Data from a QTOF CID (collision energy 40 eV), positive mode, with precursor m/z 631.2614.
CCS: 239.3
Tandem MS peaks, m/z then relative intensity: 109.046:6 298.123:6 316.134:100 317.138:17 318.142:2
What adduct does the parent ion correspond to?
[2M+H]+
So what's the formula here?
C18H18FNO3
Write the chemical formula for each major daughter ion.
316.134 C18H19FNO3+
